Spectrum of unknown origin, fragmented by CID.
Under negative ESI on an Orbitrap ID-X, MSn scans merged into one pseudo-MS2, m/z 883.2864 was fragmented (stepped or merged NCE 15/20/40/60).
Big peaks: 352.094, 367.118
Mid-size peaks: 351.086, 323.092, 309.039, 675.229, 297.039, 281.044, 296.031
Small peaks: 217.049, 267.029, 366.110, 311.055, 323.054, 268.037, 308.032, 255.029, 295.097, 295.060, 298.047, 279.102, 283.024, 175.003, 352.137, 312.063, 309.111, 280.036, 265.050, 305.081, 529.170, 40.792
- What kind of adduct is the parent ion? [M+HCOO]-
- Parent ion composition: C40H51O22-
- Major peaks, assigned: 675.229 C33H39O15-; 367.118 C21H19O6-; 366.110 C21H18O6-
- Neutral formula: C39H50O20
- Anyone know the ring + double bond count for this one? 15
- Which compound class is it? Flavonoids
- Biosynthesis-based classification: Shikimates and Phenylpropanoids; Flavonoids; Flavonols
- Functional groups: phenol; alcohol; methoxy; glycoside; benzene ring; prenyl
- Any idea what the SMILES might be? COc1ccc(-c2oc3c(CC=C(C)C)c(OC4OC(CO)C(O)C(O)C4O)cc(O)c3c(=O)c2OC2OC(C)C(O)C(OC3OC(CO)C(O)C(O)C3O)C2O)cc1
- What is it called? Epimedin A1
